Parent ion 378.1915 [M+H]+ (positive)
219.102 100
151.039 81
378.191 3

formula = C20H27NO6
fragments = 219.102 C13H15O3+; 151.039 C8H7O3+
smiles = COc1cc(C(=O)N(CC(=O)O)C2CCOCC2)ccc1OC1CCCC1
instrument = Bruker timsTOF Pro 2
collision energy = 20 eV
ccs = 196.3
